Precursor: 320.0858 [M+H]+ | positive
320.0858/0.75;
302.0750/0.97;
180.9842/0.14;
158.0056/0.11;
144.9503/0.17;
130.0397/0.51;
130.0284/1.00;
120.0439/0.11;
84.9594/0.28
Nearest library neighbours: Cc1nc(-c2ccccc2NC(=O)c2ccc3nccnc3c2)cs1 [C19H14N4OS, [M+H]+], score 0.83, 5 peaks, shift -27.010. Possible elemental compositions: C13H16F2NO4P (+0.1 ppm), C18H13N3OS (+1.9 ppm), C10H9N9O4 (+2.4 ppm), C23H10FN (-3.8 ppm), C9H20Cl2FN5S (-4.8 ppm); 34 CHNOPSFCl formulas within 5 ppm. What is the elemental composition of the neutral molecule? C18H13N3OS. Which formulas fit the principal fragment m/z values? 302.0750 C18H12N3S+; 158.0056 C9H4NS+; 130.0284 C8H4NO+. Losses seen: H2O (water) to 302.0750. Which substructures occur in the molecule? amide, nitrile, benzene ring, thiazole. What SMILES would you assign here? c1ccc(NC(=O)c2cccc(C#N)c2)c(-c2csc(C)n2)c1. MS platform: Orbitrap ID-X. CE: NCE 20/30/60 merged.
